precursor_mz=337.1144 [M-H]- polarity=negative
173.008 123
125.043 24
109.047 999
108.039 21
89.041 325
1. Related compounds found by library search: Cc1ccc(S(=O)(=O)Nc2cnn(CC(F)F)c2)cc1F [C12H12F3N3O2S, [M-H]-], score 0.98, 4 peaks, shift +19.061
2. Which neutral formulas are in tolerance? C15H19FN4O2S (+1.2 ppm), C14H26O5S2 (-1.4 ppm), C14H21ClF6 (-5.7 ppm), C10H22N6O3S2 (+6.5 ppm); 70 CHNOPSFCl formulas within 10 ppm
3. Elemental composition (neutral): C15H19FN4O2S
4. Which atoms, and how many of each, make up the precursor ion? C15H18FN4O2S-
5. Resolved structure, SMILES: Cc1c(F)cccc1S(=O)(=O)NCc1nnc(C2CCC2)n1C
6. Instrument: Bruker timsTOF Pro 2
7. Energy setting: 60 eV
8. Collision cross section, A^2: 181.0
